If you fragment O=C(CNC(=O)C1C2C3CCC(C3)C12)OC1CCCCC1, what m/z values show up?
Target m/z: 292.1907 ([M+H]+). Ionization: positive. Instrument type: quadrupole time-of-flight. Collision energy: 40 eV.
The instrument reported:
m/z	intensity %	Annotation
77.0383	8	C6H5+
79.0542	86	C6H7+
83.0858	3	C6H11+
91.0537	8	C7H7+
107.0483	2	C7H7O+
107.0858	25	C8H11+
117.0708	12	C9H9+
135.0808	100	C9H11O+
CCS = 180.0
